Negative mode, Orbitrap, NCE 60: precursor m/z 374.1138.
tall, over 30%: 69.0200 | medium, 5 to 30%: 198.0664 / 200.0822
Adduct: [M+Cl]-
Formula: C16H17N7O2
Precursor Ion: C16H17ClN7O2-
Fragments: 200.0822 C11H10N3O-; 198.0664 C11H8N3O-; 69.0200 CHN4-
Smiles: n1ccn(C)c1C(=O)c1cccc(NC(=O)CCCn2cnnn2)c1
